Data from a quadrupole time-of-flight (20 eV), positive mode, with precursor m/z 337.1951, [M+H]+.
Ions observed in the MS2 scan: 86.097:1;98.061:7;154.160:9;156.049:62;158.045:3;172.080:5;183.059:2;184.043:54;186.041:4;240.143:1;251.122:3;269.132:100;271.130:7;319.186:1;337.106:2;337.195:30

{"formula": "C18H28N2O2S", "rdbe": "6", "groups": "amide; lactam; thioether", "smiles": "CC12CCC(=O)N1C(C(=O)N(C1CCCC1)C1CCCC1)CS2"}
